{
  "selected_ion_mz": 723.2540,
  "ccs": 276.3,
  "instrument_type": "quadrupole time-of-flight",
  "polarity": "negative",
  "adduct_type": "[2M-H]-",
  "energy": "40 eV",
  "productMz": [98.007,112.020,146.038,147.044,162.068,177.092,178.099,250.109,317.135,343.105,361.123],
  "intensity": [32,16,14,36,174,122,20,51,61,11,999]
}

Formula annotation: C18H22N2O4S. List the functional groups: carboxylic acid, methoxy, tertiary amine, benzene ring, thiazole. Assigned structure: COc1cc2c(cc1OC)C(CC(=O)O)N(Cc1cnc(C)s1)CC2.
